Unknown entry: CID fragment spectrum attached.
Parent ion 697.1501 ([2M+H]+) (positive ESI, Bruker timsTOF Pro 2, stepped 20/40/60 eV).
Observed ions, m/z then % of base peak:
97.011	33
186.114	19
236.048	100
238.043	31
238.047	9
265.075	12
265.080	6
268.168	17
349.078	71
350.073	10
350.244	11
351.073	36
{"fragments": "265.080 C16H13N2S+, 236.048 C12H11ClNO2+, 97.011 C5H5S+", "formula": "C17H17ClN2O2S", "rdbe": "10", "groups": "amide; benzene ring; thiophene; aryl chloride", "smiles": "CC1CC1C(=O)Nc1ccc(Cl)c(C(=O)NCc2cccs2)c1"}
